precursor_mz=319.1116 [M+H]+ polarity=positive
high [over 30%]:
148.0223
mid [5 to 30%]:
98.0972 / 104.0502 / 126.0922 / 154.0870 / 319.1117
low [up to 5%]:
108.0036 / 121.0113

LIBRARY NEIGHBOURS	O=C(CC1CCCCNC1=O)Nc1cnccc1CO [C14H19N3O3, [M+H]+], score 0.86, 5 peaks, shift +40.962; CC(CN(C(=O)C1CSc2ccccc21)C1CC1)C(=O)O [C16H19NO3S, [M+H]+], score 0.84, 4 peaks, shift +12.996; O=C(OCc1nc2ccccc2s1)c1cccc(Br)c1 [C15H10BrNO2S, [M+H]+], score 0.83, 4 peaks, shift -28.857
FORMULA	C16H18N2O3S
SMILES	C1CCCN(CC(=O)OCc2nc3ccccc3s2)C(=O)C1
INSTRUMENT	Bruker timsTOF Pro 2
COLLISION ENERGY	stepped 20/40/60 eV
CCS	168.8
